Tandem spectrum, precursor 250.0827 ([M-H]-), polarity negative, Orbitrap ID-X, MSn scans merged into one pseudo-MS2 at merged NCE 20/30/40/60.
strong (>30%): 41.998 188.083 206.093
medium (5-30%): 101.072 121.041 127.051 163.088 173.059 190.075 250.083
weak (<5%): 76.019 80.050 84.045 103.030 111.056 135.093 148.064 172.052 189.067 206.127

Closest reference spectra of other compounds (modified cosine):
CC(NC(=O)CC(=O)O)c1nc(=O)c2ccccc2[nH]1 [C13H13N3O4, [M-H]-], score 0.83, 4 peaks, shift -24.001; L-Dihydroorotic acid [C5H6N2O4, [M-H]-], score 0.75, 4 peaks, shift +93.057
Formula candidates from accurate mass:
C6H14ClN7O2 (+0.9 ppm), C11H13N3O4 (-2.5 ppm), C6H13F4N3O3 (+2.7 ppm), C12H14FN3S (+2.9 ppm), C11H19ClFNS (-4.4 ppm); 7 CHNOPSFCl formulas within 5 ppm
State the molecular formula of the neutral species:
C11H13N3O4
Identify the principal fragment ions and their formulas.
206.093 C10H12N3O2-; 190.075 C10H10N2O2-; 188.083 C10H10N3O-; 173.059 C9H7N3O-; 163.088 C9H11N2O-; 121.041 C6H5N2O-; 101.072 C4H9N2O-; 41.998 CNO-
What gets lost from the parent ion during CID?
CO2 (carbon dioxide) to 206.093
Diagnostic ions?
41.998 = cyanate
Which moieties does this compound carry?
carboxylic acid; amide; pyridine
Tentative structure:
c1(C(=O)NC(C)(C)C(N)=O)ccc(C(=O)O)cn1
